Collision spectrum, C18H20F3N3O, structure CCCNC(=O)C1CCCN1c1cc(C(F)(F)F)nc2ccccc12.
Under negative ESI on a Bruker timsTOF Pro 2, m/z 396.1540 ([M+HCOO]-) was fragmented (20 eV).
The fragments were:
# large (>30%)
265.0965 350.1492
# small (<5%)
196.0392
